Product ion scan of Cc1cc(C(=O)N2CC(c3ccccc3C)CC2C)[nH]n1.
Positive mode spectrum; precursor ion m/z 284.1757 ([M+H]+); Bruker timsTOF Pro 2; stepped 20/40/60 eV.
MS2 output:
M/Z  RA  Annotation
105.0704  0.131  C8H9+
109.0400  1.000  C5H5N2O+
117.0704  0.036  C9H9+
126.0666  0.078  C5H8N3O+
129.0706  0.054  C10H9+
131.0861  0.039  C10H11+
138.0662  0.063  C6H8N3O+
144.0936  0.042  C11H12+
152.0823  0.101  C7H10N3O+
159.1175  0.182  C12H15+
176.1436  0.049  C12H18N+
242.1289  0.047  C14H16N3O+
284.1758  0.602  C17H22N3O+
